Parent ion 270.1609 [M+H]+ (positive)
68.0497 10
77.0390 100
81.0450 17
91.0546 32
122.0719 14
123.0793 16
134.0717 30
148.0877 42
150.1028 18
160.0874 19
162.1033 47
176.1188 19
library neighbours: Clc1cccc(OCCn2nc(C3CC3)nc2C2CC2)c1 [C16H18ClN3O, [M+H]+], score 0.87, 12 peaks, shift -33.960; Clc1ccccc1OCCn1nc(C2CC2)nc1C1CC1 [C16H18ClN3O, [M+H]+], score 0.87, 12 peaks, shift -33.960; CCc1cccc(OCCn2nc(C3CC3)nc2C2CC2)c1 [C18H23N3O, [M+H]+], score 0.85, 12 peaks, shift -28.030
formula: C16H19N3O
fragments: 162.1033 C9H12N3+, 148.0877 C8H10N3+, 77.0390 C6H5+
smiles: c1ccc(OCCn2nc(C3CC3)nc2C2CC2)cc1
name: 3,5-dicyclopropyl-1-(2-phenoxyethyl)-1H-1,2,4-triazole
instrument: Bruker timsTOF Pro 2
collision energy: 60 eV
ccs: 165.6
